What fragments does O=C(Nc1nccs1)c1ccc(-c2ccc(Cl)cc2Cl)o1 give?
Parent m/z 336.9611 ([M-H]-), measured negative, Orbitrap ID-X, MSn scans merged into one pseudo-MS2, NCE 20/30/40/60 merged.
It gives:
low: 97.0080, 182.9765 | mid: 41.9982, 65.0029, 124.9805, 278.9718 | high: 41.0029, 56.9801, 168.9608, 210.9707, 336.9586
